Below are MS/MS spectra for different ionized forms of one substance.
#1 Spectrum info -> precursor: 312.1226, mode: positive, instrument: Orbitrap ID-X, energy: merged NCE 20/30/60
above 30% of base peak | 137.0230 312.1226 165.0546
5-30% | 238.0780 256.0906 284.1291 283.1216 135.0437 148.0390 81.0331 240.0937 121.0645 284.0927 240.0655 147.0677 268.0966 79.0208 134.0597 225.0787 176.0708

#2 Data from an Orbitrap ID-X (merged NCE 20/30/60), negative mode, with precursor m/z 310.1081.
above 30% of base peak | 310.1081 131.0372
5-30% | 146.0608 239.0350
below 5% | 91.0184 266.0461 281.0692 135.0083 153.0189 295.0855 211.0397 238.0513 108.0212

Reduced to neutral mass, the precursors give 311.1153 from 312.1226 as [M+H]+; 311.1154 from 310.1081 as [M-H]-.
Q: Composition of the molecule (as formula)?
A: C18H17NO4
Q: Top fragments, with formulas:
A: from the [M+H]+ precursor, 284.1291 C17H18NO3+, 148.0390 C8H6NO2+, 135.0437 C8H7O2+, 121.0645 C8H9O+, 81.0331 C5H5O+
Q: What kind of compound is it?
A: Benzenoids / Phenol ethers
Q: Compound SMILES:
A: c1cc(OCC)cc(O)c1-c1oncc1-c1ccc(OC)cc1
